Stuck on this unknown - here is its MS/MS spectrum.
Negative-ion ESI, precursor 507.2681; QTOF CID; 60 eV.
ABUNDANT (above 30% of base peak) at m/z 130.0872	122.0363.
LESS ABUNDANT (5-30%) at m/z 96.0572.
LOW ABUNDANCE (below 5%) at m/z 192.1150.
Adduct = [2M-H]-
Neutral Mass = 254.1379
Precursor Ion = C22H35N8O6-
Fragments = 130.0872 C6H12NO2-; 122.0363 C5H4N3O-; 96.0572 C4H6N3-
Formula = C11H18N4O3
Rdbe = 5
Groups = carboxylic acid, amide
Smiles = Cc1n[nH]c(CC(=O)NC(CC(C)C)C(=O)O)n1
